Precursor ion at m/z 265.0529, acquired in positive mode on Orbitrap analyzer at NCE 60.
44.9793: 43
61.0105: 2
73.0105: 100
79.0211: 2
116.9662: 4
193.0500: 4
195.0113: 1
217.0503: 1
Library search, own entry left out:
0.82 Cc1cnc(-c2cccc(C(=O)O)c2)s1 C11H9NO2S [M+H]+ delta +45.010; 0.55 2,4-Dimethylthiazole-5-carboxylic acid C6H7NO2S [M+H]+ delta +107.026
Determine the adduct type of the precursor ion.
[M+H]+
Which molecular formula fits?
C13H12O4S
Label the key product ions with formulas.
193.0500 C10H9O4+; 73.0105 C3H5S+; 44.9793 CHS+
Output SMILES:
Cc1cc(=O)c2c(O)cc(OCC3CS3)cc2o1
What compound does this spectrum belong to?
HSP27 inhibitor J2
